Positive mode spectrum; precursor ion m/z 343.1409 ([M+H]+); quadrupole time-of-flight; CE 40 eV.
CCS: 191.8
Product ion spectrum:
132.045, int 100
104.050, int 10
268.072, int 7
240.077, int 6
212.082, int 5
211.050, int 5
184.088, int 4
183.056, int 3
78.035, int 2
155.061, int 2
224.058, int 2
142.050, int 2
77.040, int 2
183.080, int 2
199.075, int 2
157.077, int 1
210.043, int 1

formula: C17H18N4O4
groups: amide, alcohol, aniline nitrogen, benzene ring, furan
smiles: c1cc(C(=O)NCCCO)ccc1NCc1nc(-c2ccoc2)no1
